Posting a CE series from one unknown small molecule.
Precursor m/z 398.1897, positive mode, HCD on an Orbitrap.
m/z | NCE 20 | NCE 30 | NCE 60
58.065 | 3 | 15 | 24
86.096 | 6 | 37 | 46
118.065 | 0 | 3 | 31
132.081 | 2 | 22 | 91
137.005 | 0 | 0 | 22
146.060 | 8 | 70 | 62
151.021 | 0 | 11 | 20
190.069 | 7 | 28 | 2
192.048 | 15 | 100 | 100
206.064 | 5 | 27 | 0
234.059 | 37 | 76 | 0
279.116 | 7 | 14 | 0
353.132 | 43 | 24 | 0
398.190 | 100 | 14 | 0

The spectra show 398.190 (C22H28N3O2S+) as the strongest signal at low energy, with 192.048 (C10H10NOS+) taking its place at high energy.
{"adduct": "[M+H]+", "formula": "C22H27N3O2S", "smiles": "CCNC(C)CNC(=O)c1ccccc1SCC(=O)N1CCc2ccccc21"}
